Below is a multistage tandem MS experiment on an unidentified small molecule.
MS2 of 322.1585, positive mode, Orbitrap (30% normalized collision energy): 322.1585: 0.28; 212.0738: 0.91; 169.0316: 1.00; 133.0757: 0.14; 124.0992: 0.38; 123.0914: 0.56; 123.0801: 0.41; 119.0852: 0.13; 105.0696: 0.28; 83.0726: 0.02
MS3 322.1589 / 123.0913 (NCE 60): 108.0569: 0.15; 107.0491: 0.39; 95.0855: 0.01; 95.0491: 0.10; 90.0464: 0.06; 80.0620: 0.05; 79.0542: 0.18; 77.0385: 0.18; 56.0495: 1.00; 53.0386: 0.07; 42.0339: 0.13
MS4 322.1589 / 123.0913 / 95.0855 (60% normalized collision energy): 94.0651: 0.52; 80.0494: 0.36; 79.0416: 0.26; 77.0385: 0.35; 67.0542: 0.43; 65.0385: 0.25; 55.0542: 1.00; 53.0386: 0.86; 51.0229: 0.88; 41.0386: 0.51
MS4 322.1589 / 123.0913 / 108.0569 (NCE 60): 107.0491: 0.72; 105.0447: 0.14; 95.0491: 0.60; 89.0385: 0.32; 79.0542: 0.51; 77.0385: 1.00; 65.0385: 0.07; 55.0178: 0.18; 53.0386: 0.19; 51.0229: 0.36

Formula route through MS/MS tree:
C16H24N3O2S+, minus C9H13NO2S gives C7H11N2+, minus N2 gives C7H11+
Adduct	[M+H]+
Formula	C16H23N3O2S
Smiles	Cc1ccc(C)c(S(=O)(=O)N(C)Cc2c(C)nn(C)c2C)c1
